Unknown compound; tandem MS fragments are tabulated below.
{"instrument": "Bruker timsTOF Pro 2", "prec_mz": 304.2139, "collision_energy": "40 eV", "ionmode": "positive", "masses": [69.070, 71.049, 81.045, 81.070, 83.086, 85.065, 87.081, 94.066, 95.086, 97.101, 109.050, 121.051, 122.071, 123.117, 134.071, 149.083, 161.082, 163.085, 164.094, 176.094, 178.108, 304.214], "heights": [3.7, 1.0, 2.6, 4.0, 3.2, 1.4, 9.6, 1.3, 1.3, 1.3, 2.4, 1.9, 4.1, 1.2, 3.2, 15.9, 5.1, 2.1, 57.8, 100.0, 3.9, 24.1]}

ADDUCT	[M+H]+
FORMULA	C16H25N5O
SMILES	Cc1nc2ncnn2c(NCC2CCOC2C(C)(C)C)c1C
